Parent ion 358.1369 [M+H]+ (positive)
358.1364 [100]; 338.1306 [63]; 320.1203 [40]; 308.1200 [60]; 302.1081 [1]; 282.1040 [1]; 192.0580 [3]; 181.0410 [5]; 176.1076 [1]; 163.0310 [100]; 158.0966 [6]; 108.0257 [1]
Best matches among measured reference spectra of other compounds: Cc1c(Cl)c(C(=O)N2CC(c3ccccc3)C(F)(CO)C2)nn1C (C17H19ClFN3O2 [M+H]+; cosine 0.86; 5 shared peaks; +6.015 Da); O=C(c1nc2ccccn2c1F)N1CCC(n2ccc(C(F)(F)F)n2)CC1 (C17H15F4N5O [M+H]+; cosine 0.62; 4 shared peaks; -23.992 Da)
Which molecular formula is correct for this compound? C19H17F2N3O2
State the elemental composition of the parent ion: C19H18F2N3O2+
Notes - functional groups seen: amide, alcohol, benzene ring, pyrrolidine, imidazole, aryl fluoride
Name: [3-fluoro-1-(6-fluoro-1H-1,3-benzodiazole-4-carbonyl)-4-phenylpyrrolidin-3-yl]methanol
Candidate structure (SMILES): O=C(c1cc(F)cc2[nH]cnc12)N1CC(c2ccccc2)C(F)(CO)C1
Instrument: Bruker timsTOF Pro 2
Collision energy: 20 eV
Collision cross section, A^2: 182.6
